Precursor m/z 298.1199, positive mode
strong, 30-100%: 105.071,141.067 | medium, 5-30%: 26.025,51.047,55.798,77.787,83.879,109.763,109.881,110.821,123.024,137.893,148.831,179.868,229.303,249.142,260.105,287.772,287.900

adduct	[M+H]+
neutral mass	297.1132
candidate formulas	C13H22ClF2NS (-1.1 ppm), C15H20ClNO3 (-1.8 ppm), C11H21F2N3S2 (-6.3 ppm), C12H19F3NO2P (+7.0 ppm); 31 CHNOPSFCl formulas within 10 ppm
formula	C15H20ClNO3
smiles	C(=O)(NCc1ccc(Cl)cc1OCC)C1(O)CCCC1
instrument	Bruker timsTOF Pro 2
collision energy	stepped 20/40/60 eV
